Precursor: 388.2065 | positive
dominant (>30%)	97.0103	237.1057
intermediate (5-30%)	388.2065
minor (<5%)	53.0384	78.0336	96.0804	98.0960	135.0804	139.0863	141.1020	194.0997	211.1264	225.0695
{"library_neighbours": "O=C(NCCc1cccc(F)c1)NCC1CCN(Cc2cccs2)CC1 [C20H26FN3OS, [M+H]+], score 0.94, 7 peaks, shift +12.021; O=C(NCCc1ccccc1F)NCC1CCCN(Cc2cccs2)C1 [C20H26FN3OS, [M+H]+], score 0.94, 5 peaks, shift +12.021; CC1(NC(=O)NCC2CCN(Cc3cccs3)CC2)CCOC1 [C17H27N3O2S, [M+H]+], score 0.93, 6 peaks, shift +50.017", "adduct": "[M+H]+", "neutral_mass": "387.1980", "candidate_formulas": "C29H25N (+1.4 ppm), C11H30FN9OS2 (-1.7 ppm), C21H29N3O2S (+3.0 ppm), C17H29N3O7 (-3.4 ppm), C11H27F2N9O2S (+4.1 ppm); 36 CHNOPSFCl formulas within 5 ppm", "formula": "C21H29N3O2S", "fragments": "237.1057 C12H17N2OS+; 194.0997 C11H16NS+; 97.0103 C5H5S+; 96.0804 C6H10N+", "class": "Benzenoids > Phenol ethers > Anisoles", "groups": "methoxy; tertiary amine; urea; benzene ring; piperidine; thiophene", "smiles": "COc1ccc(CCNC(=O)NCC2CCN(Cc3ccsc3)CC2)cc1", "instrument": "Orbitrap ID-X", "collision_energy": "merged NCE 20/30/60"}
